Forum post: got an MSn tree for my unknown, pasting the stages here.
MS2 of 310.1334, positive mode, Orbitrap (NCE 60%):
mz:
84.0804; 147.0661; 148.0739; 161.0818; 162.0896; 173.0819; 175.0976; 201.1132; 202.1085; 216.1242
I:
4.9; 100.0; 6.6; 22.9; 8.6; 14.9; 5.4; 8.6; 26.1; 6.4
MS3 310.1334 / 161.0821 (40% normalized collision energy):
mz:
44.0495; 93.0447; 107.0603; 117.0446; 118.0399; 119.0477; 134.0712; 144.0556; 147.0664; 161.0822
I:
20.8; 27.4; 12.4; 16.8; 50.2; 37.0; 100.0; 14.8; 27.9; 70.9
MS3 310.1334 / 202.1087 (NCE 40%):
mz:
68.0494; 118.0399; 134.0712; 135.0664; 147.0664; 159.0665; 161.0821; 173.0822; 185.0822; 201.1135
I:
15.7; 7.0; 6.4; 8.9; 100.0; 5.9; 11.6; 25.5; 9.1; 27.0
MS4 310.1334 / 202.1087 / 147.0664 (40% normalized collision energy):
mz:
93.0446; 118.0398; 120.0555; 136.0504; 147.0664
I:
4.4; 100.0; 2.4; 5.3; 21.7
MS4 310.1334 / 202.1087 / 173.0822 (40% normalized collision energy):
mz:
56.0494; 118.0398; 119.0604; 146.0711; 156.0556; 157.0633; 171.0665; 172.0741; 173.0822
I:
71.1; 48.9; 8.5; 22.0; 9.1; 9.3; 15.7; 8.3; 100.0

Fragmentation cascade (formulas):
C13H20N5O2S+, minus C5H11NO2S gives C8H9N4+
C13H20N5O2S+, minus C3H8O2S gives C10H12N5+, minus C3H5N gives C7H7N4+
C13H20N5O2S+, minus C3H8O2S gives C10H12N5+, minus CH3N gives C9H9N4+
Adduct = [M+H]+
Formula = C13H19N5O2S
Smiles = c1(N2CCC(N(C)S(C)(=O)=O)CC2)ncnc2[nH]ccc12
